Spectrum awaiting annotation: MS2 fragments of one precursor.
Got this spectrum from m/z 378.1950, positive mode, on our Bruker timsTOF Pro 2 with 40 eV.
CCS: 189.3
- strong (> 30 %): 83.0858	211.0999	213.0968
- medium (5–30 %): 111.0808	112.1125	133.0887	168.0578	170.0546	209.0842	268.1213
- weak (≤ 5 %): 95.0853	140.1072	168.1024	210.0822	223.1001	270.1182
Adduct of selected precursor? [M+H]+. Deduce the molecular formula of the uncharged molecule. C20H28ClN3O2. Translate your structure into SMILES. Cc1ccc(Cl)cc1N1CCN(C(=O)CNC(=O)C2CCCCC2)CC1.
